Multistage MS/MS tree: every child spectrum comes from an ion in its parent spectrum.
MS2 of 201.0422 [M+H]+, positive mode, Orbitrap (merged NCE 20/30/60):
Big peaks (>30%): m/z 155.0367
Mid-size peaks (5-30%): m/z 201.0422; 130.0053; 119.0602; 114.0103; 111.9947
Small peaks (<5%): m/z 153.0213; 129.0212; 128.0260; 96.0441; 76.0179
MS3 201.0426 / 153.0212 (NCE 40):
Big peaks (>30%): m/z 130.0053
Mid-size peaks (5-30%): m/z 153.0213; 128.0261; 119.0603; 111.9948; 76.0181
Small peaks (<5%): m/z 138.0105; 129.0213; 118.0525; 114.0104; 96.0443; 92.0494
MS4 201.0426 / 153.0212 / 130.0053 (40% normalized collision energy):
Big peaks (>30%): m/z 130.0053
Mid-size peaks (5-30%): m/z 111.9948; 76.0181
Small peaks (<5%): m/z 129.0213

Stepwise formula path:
C8H10ClN2O2+, minus CH4O2 gives C7H6ClN2+
FORMULA: C8H9ClN2O2
SMILES: CN(CC(=O)O)c1ccc(Cl)cn1
